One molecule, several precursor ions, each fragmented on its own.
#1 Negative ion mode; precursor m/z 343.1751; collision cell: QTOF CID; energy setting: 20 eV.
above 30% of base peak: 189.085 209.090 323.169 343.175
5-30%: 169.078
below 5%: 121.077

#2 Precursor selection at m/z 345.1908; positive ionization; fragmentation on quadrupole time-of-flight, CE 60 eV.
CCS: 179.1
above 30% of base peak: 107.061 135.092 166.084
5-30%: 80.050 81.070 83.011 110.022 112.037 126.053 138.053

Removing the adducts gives 344.1824 from 343.1751 as [M-H]-, 344.1835 from 345.1908 as [M+H]+.
1. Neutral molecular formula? C16H23F3N4O
2. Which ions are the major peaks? from the [M-H]- precursor, 323.169 C16H21F2N4O-; 209.090 C8H12F3N2O-; 189.085 C8H11F2N2O-; 169.078 C8H10FN2O-
3. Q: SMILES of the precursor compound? O=C(NCc1[nH]nc2c1CCCC2)C1CCCN(CC(F)(F)F)C1
4. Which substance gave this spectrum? N-[(4,5,6,7-tetrahydro-2H-indazol-3-yl)methyl]-1-(2,2,2-trifluoroethyl)piperidine-3-carboxamide
